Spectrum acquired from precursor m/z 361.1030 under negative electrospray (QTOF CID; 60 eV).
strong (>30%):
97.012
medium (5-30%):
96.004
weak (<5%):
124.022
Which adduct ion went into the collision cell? [M-H]-. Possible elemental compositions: C18H19FN2O3S (+0.6 ppm), C10H15FN8O6 (+1.2 ppm), C20H17F3O3 (-7.5 ppm), C12H26O8S2 (+9.3 ppm), C15H23ClN2O4S (+9.9 ppm); 116 CHNOPSFCl formulas within 10 ppm. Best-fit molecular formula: C18H19FN2O3S. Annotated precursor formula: C18H18FN2O3S-. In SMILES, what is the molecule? CCOC(=O)CC(NC(=O)c1scnc1C1CC1)c1ccc(F)cc1.
